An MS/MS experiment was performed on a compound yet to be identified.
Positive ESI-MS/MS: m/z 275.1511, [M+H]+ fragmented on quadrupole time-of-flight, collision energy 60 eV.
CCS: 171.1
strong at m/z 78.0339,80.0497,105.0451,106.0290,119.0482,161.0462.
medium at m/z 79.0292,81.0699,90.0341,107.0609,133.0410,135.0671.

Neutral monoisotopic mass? 274.1430. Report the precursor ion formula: C14H19N4O2+. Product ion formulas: 161.0462 C7H5N4O+; 135.0671 C6H7N4+; 119.0482 C8H7O+; 80.0497 C5H6N+; 78.0339 C5H4N+. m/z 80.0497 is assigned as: C5H6N+. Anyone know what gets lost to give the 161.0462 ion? C7H14O. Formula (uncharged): C14H18N4O2. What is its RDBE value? 8. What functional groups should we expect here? amide, alcohol, benzene ring. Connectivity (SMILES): O=C(CC1(O)CCCCC1)Nc1ccc2[nH]nnc2c1. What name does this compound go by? N-(1H-1,2,3-benzotriazol-5-yl)-2-(1-hydroxycyclohexyl)acetamide.
